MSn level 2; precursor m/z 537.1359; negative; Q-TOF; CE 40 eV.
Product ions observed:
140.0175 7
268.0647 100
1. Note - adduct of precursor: [2M-H]-
2. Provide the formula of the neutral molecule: C12H15NO4S
3. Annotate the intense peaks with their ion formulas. 268.0647 C12H14NO4S-; 140.0175 C6H6NOS-
4. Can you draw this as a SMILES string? Cc1cscc1C(=O)N1CCC(O)(C(=O)O)CC1
